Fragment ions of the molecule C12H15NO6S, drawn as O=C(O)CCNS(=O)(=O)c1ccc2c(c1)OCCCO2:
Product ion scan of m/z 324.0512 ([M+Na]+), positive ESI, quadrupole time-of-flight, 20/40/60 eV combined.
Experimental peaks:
# mz Int.
77.0384 2
77.0410 3
79.0539 7
105.0705 3
107.0492 100
114.0932 2
149.0930 6
149.0984 17
225.1034 6
324.0550 35
Collision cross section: 175.9
